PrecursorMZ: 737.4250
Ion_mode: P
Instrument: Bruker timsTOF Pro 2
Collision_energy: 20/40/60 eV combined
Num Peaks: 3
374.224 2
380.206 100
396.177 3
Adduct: [2M+Na]+
Formula: C19H27N5O2
Fragments: 380.206 C19H27N5NaO2+
